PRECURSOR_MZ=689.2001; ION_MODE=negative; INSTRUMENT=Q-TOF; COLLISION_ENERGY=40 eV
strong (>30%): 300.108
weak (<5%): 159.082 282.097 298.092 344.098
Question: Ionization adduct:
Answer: [2M-H]-
Question: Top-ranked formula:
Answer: C18H19NO4S
Question: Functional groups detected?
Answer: carboxylic acid; amide; alcohol; benzene ring; thiophene
Question: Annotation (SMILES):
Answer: O=C(NCC1(CO)CCC1c1ccccc1)c1csc(C(=O)O)c1
